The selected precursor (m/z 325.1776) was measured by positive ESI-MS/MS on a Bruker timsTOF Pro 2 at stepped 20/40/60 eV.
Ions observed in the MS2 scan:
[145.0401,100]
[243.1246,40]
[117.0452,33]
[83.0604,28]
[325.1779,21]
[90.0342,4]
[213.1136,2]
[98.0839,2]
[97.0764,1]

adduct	[M+H]+
candidate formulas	C17H20N6O (+1.4 ppm), C17H28N2S2 (+2.9 ppm), C12H26FN4O3P (-7.2 ppm); 35 CHNOPSFCl formulas within 10 ppm
formula	C17H20N6O
fragments	243.1246 C13H15N4O+; 145.0401 C8H5N2O+; 117.0452 C7H5N2+
smiles	CN1CCN(C(=O)c2ccc3[nH]cnc3c2)CC1c1nccn1C
